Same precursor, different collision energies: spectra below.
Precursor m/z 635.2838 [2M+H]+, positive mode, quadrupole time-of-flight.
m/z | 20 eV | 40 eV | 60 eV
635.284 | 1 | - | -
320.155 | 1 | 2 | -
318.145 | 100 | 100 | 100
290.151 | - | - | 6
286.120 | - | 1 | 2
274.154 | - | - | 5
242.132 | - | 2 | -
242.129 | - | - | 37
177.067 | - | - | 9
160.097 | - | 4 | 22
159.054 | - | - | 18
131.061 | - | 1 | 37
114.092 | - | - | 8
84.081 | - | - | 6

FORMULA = C16H19N3O4
SMILES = COCC1(C(=O)O)CCCN1C(=O)Cc1c[nH]c2ncccc12
